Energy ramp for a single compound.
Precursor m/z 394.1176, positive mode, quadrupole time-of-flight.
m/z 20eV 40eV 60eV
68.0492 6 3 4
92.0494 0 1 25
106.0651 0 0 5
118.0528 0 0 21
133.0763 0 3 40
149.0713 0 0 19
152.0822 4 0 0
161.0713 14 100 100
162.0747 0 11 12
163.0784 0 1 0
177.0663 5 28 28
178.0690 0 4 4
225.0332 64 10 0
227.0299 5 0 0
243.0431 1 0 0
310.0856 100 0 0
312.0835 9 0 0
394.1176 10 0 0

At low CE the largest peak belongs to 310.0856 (C13H16N3O4S+); by high CE, 161.0713 (C9H9N2O+) is largest.
1. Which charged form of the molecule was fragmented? [M+H]+
2. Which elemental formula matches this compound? C16H19N5O5S
3. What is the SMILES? Cc1noc(C2CC(O)CN2S(=O)(=O)c2ccc3c(c2)n(C)c(=O)n3C)n1
